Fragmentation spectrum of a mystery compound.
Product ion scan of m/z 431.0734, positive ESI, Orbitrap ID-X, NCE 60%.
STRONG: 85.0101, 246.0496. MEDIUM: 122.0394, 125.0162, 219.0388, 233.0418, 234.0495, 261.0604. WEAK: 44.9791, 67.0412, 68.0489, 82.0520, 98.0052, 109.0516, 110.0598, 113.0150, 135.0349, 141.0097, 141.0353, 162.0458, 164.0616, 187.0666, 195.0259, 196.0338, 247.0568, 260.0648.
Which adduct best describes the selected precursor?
[M+H]+
What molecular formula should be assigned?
C20H16ClFN4O2S
What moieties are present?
amide; benzene ring; thiazole; aryl fluoride; aryl chloride
Assigned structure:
O=C(COc1ccc(Cl)cc1)NCCc1csc2nc(-c3ccc(F)cc3)nn12
